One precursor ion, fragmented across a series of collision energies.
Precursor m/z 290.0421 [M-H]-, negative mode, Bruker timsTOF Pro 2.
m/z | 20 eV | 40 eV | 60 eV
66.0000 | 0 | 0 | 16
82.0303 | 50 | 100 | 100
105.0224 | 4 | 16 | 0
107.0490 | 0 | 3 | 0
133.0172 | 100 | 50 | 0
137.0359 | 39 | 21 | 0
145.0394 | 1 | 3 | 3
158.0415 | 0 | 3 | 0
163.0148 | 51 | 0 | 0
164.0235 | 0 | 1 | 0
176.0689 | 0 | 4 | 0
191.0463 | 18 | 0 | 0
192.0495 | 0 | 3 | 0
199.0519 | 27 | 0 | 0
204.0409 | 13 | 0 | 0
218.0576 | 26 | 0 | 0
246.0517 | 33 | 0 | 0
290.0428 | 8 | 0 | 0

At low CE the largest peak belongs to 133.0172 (C7H3NO2-); by high CE, 82.0303 (C4H4NO-) is largest.
Annotate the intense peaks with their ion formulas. 246.0517 C11H8N3O4-, 218.0576 C10H8N3O3-, 204.0409 C9H6N3O3-, 199.0519 C11H7N2O2-, 163.0148 C7H3N2O3-, 137.0359 C6H5N2O2-, 133.0172 C7H3NO2-, 105.0224 C6H3NO-
Which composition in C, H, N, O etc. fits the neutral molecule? C12H9N3O6
Write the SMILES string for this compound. Cc1cc(C(=O)Nc2cc(C(=O)O)cc([N+](=O)[O-])c2)no1
